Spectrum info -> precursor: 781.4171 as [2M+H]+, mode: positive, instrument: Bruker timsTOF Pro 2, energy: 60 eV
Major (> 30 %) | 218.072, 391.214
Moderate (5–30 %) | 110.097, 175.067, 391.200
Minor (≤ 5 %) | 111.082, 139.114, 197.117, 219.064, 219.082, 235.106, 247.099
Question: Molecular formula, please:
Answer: C20H27FN4O3
Question: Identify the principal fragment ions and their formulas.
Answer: 391.214 C20H28FN4O3+; 218.072 C11H9FN3O+; 175.067 C10H8FN2+; 111.082 C7H11O+; 110.097 C7H12N+
Question: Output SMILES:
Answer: CCOC1CC(O)(CNC(=O)NCc2ccc(-n3ccnc3)c(F)c2)C1(C)C
